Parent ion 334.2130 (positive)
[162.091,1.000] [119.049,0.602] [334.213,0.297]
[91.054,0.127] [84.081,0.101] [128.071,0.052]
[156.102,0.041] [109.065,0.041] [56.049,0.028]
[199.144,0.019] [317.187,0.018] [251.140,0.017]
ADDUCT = [M+H]+
FORMULA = C18H27N3O3
FRAGMENTS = 162.091 C10H12NO+, 128.071 C6H10NO2+, 119.049 C8H7O+, 91.054 C7H7+, 84.081 C5H10N+
SMILES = CCOC(=O)N1CCC(NCCNC(=O)c2ccccc2C)CC1
INSTRUMENT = Orbitrap ID-X
COLLISION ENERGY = stepped or merged NCE 20/30/60
